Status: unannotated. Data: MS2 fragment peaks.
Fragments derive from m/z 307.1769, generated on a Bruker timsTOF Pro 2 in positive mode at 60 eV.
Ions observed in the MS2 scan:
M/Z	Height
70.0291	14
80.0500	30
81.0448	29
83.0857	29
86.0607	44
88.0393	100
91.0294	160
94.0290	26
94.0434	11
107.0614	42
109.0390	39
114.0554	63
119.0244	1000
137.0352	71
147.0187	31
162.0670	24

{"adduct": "[M+H]+", "formula": "C15H22N4O3", "smiles": "CC(C)CC1COCCN1C(=O)Nc1ccc(C(N)=O)nc1"}
